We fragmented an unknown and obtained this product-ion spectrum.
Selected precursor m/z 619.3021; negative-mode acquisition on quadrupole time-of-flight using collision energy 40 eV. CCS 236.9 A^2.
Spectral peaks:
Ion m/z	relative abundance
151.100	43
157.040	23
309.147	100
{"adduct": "[2M-H]-", "formula": "C16H18N6O", "smiles": "O=C(Cc1n[nH]c2ccccc12)N1CCCC(c2nnc[nH]2)C1"}
